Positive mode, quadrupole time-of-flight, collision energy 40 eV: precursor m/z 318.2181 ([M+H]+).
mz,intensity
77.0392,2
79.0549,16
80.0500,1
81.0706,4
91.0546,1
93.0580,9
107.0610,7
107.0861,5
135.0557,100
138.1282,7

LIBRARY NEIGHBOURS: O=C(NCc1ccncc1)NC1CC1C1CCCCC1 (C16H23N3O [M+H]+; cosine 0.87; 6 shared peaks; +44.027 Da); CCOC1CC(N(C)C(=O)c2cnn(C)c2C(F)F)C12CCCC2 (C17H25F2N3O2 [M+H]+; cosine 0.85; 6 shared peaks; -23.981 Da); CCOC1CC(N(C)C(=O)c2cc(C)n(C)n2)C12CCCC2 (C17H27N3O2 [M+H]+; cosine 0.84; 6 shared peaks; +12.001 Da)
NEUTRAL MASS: 317.2103
CANDIDATE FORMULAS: C11H27N9S (-0.6 ppm), C18H27N3O2 (+1.6 ppm), C15H28FN3O3 (-2.0 ppm), C16H32NO3P (-3.6 ppm), C17H32ClNO2 (-4.2 ppm); 12 CHNOPSFCl formulas within 10 ppm
FORMULA: C18H27N3O2
PRECURSOR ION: C18H28N3O2+
FRAGMENTS: 138.1282 C9H16N+; 135.0557 C7H7N2O+; 107.0610 C6H7N2+; 93.0580 C6H7N+; 79.0549 C6H7+
SMILES: CCOC1CC(N(C)C(=O)NCc2ccncc2)C12CCCC2
